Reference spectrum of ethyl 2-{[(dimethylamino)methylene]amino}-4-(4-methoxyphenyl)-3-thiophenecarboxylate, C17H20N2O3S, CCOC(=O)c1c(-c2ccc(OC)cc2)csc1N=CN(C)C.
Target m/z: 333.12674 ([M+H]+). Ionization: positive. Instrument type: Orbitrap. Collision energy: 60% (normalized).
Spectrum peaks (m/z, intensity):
mass: 44.04951; 46.06513; 214.03227; 232.04274; 242.02714; 244.06696; 272.06168; 287.08527
Intensity: 27; 100; 31; 73; 36; 24; 37; 23
ion: C2H6N+; C2H8N+; C12H8NOS+; C12H10NO2S+; C13H8NO2S+; C13H12N2OS+; C14H12N2O2S+; C15H15N2O2S+
